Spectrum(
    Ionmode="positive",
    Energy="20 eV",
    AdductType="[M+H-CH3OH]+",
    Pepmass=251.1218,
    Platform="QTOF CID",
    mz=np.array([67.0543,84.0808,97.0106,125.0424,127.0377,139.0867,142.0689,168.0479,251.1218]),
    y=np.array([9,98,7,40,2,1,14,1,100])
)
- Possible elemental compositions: C12H16F2N6 (+1.0 ppm), C14H22N2O2S (+1.9 ppm), C19H19FO (-4.4 ppm); 21 CHNOPSFCl formulas within 10 ppm
- Write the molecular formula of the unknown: C14H22N2O2S
- Going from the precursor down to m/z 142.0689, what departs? C6H7NO
- Substructure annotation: methoxy, urea, thiophene
- Any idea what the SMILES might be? COC1(CNC(=O)NCC(C)c2ccsc2)CCC1
